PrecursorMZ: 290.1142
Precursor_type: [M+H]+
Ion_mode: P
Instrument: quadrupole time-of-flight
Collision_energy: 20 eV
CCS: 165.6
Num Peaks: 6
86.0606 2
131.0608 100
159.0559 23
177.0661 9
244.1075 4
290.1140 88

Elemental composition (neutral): C14H15N3O4. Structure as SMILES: O=C(O)C1COCCN1C(=O)Cc1cnn2ccccc12. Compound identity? 4-(2-{pyrazolo[1,5-a]pyridin-3-yl}acetyl)morpholine-3-carboxylic acid.
